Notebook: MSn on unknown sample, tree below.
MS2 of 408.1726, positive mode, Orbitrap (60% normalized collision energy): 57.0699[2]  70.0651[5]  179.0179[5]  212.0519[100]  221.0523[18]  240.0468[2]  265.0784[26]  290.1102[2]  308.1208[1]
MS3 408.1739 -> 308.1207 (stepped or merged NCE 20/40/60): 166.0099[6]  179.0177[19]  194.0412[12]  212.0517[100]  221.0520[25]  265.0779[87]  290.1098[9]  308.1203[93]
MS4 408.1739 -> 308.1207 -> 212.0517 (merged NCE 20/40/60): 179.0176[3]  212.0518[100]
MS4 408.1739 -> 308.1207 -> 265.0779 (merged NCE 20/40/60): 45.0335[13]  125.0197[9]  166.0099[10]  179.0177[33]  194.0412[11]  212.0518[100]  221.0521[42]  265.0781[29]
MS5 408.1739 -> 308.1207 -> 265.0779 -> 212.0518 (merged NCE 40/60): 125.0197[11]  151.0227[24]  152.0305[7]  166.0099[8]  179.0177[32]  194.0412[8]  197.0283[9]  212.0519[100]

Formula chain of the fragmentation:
C20H24F2N3O4+ -(C5H8O2)-> C15H16F2N3O2+ -(C2H5N)-> C13H11F2N2O2+
Q: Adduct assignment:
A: [M+H]+
Q: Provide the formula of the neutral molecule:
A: C20H23F2N3O4
Q: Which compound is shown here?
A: tert-butyl 4-(6,8-difluoro-4-methoxyquinoline-2-carbonyl)piperazine-1-carboxylate
Q: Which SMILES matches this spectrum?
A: COc1cc(C(=O)N2CCN(C(=O)OC(C)(C)C)CC2)nc2c(F)cc(F)cc12
